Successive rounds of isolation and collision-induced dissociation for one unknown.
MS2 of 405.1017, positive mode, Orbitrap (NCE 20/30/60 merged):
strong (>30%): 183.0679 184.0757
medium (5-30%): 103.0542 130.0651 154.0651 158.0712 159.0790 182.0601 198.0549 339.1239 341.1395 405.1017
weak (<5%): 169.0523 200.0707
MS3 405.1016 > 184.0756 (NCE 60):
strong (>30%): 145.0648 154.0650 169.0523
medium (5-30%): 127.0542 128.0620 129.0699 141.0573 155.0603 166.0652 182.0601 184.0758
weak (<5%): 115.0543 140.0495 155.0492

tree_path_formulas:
C21H17N4O3S+ -(C9H7N3O2S)-> C12H10NO+
1. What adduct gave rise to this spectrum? [M+H]+
2. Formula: C21H16N4O3S
3. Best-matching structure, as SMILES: CN1C(=O)c2cccc3c(S(=O)(=O)Nc4cc(-c5ccccc5)[nH]n4)ccc1c23
